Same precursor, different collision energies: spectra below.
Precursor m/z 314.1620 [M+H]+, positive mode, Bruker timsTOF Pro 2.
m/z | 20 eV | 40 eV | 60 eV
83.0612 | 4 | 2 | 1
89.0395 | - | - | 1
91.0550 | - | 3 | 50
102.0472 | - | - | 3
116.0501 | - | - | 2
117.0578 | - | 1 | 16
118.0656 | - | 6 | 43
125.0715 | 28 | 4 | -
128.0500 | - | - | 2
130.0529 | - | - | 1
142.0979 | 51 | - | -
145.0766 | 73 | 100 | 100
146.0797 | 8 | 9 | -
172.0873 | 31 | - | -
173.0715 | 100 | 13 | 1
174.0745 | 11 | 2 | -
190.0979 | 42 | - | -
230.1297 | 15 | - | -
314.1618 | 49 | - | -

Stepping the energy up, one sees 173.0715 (C10H9N2O+) lose its lead to 145.0766 (C9H9N2+).
1. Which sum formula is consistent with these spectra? C16H19N5O2
2. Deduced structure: Cn1nc(CC(=O)NC(C)(C)c2noc(C)n2)c2ccccc21
